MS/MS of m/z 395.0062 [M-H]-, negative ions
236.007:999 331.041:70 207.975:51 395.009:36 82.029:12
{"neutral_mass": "396.0143", "formula": "C16H17BrN2O3S", "precursor_ion": "C16H16BrN2O3S-", "fragments": "236.007 C11H11BrN-; 207.975 C9H7BrN-", "smiles": "Cc1cc(CS(=O)(=O)N2CC3(CCC3)c3cc(Br)ccc32)no1", "instrument": "Bruker timsTOF Pro 2", "collision_energy": "20 eV", "ccs": "182.2"}
